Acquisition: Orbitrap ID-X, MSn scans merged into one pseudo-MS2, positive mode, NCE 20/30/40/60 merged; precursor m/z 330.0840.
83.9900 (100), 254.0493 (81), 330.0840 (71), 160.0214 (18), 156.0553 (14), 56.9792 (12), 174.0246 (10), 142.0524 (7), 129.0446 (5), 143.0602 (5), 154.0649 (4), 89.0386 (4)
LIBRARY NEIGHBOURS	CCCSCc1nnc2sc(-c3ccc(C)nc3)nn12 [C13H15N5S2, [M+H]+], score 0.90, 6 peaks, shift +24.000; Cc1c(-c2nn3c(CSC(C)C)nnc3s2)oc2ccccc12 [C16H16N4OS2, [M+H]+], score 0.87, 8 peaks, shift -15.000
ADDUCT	[M+H]+
FORMULA	C15H15N5S2
SMILES	CCCSCc1nnc2sc(-c3cc4ccccc4[nH]3)nn12
